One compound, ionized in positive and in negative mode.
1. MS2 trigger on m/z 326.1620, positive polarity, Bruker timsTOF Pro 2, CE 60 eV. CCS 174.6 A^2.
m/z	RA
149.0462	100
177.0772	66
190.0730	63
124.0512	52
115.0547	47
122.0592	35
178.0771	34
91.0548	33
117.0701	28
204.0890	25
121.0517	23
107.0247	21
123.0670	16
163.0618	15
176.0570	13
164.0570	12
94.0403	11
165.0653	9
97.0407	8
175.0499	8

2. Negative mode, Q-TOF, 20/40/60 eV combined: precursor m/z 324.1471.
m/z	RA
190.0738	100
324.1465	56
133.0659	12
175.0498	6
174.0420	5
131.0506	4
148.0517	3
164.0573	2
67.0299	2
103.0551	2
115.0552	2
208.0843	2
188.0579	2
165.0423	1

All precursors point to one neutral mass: 325.1547 from 326.1620 as [M+H]+; 325.1544 from 324.1471 as [M-H]-.
Q: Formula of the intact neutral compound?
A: C17H19N5O2
Q: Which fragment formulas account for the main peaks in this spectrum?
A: from the [M+H]+ precursor, 190.0730 C8H8N5O+, 177.0772 C8H9N4O+, 149.0462 C6H5N4O+, 115.0547 C9H7+, 91.0548 C7H7+
Q: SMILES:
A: Cn1ncc2c(=O)[nH]c(N3CCOCC3Cc3ccccc3)nc21
